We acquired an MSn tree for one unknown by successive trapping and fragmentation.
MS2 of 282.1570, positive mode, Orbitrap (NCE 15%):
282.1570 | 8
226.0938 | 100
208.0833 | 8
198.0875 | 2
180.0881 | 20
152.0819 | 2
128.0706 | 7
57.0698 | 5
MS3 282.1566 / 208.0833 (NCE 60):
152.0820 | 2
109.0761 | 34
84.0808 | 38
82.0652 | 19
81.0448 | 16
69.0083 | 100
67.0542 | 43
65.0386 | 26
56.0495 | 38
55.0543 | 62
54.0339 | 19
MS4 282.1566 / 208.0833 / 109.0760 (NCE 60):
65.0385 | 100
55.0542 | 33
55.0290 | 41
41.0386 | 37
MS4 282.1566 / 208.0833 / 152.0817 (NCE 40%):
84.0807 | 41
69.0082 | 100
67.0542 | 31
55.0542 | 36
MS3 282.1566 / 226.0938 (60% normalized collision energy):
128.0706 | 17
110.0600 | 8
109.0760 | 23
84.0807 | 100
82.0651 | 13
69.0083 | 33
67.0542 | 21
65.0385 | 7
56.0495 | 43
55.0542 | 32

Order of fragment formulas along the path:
C12H20N5O3+, minus C4H10O gives C8H10N5O2+, minus CN2O gives C7H10N3O+
C12H20N5O3+, minus C4H8 gives C8H12N5O3+
Q: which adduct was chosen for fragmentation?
[M+H]+
Which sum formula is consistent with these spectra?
C12H19N5O3
Structural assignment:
CC(C)(C)n1nnc(C(=O)N2CCCCC2C(=O)O)n1
